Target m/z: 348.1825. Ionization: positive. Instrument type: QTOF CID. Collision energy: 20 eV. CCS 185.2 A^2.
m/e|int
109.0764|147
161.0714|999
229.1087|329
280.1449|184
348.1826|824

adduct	[M+H]+
formula	C20H21N5O
fragments	280.1449 C17H18N3O+, 229.1087 C12H13N4O+, 161.0714 C9H9N2O+, 109.0764 C6H9N2+
groups	amide, benzene ring, pyridine, pyrazole
smiles	c12ccccc1N(C(=O)c1cccnc1NCCCn1cccn1)CC2
